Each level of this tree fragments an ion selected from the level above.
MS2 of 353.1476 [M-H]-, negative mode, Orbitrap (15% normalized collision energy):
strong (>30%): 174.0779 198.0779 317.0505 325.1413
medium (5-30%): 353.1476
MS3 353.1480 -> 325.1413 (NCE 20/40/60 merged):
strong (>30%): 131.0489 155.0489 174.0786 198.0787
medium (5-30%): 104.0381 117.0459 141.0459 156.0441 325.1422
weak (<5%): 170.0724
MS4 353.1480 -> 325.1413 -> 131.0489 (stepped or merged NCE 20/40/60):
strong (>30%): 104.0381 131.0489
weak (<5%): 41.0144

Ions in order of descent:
C16H17N8O2- -(N2)-> C16H17N6O2- -(C9H12N3O2)-> C7H5N3-
Neutral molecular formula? C16H18N8O2
Deduced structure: Cn1nnnc1-c1cccc(NC(=O)c2cn(CC3(C)COC3)nn2)c1
